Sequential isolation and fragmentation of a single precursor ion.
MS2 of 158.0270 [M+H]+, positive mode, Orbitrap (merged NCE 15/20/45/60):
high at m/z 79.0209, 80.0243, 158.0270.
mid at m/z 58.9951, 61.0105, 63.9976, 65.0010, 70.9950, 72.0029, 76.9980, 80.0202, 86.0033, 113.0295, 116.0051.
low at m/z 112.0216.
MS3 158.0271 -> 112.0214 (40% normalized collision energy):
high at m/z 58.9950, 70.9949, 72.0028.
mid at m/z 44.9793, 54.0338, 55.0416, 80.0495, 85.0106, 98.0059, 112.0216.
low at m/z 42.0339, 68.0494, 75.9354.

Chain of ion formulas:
C6H8NO2S+ -(CH2O2)-> C5H6NS+
{"formula": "C6H7NO2S", "smiles": "Cc1ncc(CC(=O)O)s1"}
